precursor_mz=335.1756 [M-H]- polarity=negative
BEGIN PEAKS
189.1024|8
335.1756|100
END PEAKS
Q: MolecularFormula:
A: C21H24N2O2
Q: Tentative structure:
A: CCN1C(=O)CCc2cc(NC(=O)CCCc3ccccc3)ccc21
Q: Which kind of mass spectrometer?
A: Orbitrap ID-X
Q: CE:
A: 20% (normalized)
